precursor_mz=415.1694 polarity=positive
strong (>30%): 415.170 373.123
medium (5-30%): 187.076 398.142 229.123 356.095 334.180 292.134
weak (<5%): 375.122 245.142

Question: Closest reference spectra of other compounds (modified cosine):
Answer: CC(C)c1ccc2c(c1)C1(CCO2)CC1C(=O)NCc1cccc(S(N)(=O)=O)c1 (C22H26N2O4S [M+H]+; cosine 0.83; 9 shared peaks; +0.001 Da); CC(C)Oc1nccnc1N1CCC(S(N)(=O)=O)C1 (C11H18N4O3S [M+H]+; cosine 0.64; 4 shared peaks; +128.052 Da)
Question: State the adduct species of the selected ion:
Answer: [M+H]+
Question: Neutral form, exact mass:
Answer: 414.1613
Question: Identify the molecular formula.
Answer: C22H26N2O4S
Question: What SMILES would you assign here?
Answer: CC(C)c1ccc2c(c1)C1(CCO2)CC1C(=O)NCc1ccc(S(N)(=O)=O)cc1
Question: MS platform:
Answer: Bruker timsTOF Pro 2
Question: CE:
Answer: 20 eV
Question: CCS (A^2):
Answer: 198.8
